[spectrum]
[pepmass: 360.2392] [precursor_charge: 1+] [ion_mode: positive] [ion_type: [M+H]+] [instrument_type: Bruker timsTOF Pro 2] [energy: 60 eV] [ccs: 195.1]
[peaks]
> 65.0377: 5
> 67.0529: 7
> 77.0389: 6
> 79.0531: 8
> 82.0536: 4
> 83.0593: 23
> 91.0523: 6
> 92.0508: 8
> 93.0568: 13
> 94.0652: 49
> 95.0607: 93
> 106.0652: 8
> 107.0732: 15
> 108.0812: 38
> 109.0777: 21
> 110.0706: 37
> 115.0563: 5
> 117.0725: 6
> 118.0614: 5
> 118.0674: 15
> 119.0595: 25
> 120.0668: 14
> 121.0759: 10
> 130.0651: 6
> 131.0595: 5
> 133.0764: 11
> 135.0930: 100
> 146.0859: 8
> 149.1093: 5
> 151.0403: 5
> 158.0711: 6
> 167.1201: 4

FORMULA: C19H29N5O2
SMILES: Cc1c(NCC2CCCOC2c2cnn(C)c2)cnn1C1CCOCC1
